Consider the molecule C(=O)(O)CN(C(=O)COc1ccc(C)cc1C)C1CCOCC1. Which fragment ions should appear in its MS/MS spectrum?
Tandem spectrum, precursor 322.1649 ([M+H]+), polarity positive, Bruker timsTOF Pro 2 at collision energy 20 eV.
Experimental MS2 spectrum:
mz, Intensity, label
83.0499, 7, C5H7O+
85.0654, 12, C5H9O+
88.0397, 23, C3H6NO2+
105.0700, 6, C8H9+
135.0812, 59, C9H11O+
163.0768, 12, C10H11O2+
172.0977, 18, C8H14NO3+
192.1031, 34, C11H14NO2+
204.1030, 9, C12H14NO2+
220.0976, 15, C12H14NO3+
238.1080, 100, C12H16NO4+
322.1655, 21, C17H24NO5+
